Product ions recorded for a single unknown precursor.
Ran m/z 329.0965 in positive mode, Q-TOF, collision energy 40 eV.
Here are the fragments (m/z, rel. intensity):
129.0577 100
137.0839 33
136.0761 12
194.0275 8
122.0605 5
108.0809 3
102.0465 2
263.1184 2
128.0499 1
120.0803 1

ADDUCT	[M+H]+
FORMULA	C17H16N2O3S
SMILES	Cc1ccc(NS(=O)(=O)c2cccc3ncccc23)c(C)c1O
